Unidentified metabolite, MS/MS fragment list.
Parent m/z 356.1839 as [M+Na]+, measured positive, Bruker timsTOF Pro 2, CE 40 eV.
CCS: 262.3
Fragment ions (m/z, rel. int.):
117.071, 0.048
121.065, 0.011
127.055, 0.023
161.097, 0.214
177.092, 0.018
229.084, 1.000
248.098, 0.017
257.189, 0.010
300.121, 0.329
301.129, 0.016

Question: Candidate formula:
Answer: C19H27NO4
Question: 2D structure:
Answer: CN(CC(=O)OC(C)(C)C)C(=O)C1(c2ccccc2)CCOCC1
